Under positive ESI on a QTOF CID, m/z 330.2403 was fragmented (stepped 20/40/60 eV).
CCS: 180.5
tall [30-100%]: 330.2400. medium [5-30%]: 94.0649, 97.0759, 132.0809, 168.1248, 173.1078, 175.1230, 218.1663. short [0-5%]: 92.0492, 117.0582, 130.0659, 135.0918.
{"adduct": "[M+H]+", "neutral_mass": "329.2328", "fragments": "218.1663 C13H20N3+; 175.1230 C11H15N2+; 173.1078 C11H13N2+; 168.1248 C7H14N5+; 135.0918 C8H11N2+; 132.0809 C9H10N+; 94.0649 C6H8N+; 92.0492 C6H6N+", "formula": "C17H27N7", "rdbe": "8", "groups": "tertiary amine, pyridine, pyrrolidine", "smiles": "CCCn1nnnc1CN(C)CC1CCN(C)C1c1cccnc1"}
